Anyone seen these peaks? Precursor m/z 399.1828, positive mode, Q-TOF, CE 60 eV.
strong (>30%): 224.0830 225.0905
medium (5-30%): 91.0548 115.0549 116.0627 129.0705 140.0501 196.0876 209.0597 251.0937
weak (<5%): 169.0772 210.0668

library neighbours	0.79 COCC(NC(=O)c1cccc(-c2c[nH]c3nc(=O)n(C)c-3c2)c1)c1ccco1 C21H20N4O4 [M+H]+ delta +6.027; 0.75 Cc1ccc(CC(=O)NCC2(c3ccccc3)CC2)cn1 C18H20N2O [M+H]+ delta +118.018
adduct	[M+H]+
formula	C24H22N4O2
precursor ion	C24H23N4O2+
diagnostic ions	91.0548 = benzyl/tropylium
groups	amide, benzene ring, pyridine, imidazole
smiles	Cn1c(=O)[nH]c2ncc(-c3cccc(C(=O)NCC4CC4c4ccccc4)c3)cc21
